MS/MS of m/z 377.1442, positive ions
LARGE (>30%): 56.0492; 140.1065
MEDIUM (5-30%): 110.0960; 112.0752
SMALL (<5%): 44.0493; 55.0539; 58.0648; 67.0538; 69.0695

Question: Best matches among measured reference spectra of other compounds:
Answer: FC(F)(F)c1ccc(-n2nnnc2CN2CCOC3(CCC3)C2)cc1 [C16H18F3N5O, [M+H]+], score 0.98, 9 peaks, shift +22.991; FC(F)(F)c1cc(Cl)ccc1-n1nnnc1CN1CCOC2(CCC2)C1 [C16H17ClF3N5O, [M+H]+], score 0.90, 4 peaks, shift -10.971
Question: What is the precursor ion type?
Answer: [M+H]+
Question: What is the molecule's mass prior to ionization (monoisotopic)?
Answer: 376.1369
Question: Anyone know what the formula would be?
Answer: C18H21FN4O2S
Question: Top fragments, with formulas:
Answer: 140.1065 C8H14NO+, 112.0752 C6H10NO+, 110.0960 C7H12N+, 56.0492 C3H6N+, 55.0539 C4H7+
Question: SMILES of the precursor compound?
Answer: C1CN(Cc2nnc(C(=O)NCc3ccc(F)cc3)s2)CC2(CCC2)O1
Question: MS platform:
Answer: Orbitrap ID-X
Question: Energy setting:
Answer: 60% (normalized)
